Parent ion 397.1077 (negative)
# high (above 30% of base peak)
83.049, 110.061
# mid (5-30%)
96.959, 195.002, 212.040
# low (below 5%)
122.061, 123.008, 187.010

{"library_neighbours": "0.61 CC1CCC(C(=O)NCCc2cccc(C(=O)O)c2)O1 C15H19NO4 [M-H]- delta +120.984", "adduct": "[M-H]-", "candidate_formulas": "C17H22N2O7S (+0.5 ppm), C19H11FN10 (-0.6 ppm), C17H23ClN4O3S (-7.4 ppm), C18H20F2N2O4S (+9.5 ppm), C22H22O5S (-9.6 ppm); 187 CHNOPSFCl formulas within 10 ppm", "formula": "C17H22N2O7S", "fragments": "212.040 C9H10NO3S-, 110.061 C6H8NO-, 83.049 C5H7O-", "smiles": "COc1ccc(OC)c(S(=O)(=O)N2CCN(C(=O)C3(C(=O)O)CC3)CC2)c1", "name": "1-[4-(2,5-dimethoxybenzenesulfonyl)piperazine-1-carbonyl]cyclopropane-1-carboxylic acid", "instrument": "Bruker timsTOF Pro 2", "collision_energy": "60 eV", "ccs": "209.2"}
